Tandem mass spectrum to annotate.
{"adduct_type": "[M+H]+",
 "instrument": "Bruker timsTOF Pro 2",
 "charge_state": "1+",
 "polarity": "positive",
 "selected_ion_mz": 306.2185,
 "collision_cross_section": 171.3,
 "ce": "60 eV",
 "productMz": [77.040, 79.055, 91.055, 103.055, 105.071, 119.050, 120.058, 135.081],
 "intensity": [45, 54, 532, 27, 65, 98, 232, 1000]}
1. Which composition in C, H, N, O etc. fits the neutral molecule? C17H27N3O2
2. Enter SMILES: COc1ccc(CNC(=O)N2CCC(CN(C)C)C2)cc1C
